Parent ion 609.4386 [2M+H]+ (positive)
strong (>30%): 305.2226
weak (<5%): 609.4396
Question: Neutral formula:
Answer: C18H28N2O2
Question: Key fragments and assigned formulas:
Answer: 305.2226 C18H29N2O2+
Question: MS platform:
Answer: Bruker timsTOF Pro 2
Question: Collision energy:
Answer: 20 eV
Question: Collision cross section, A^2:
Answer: 256.3
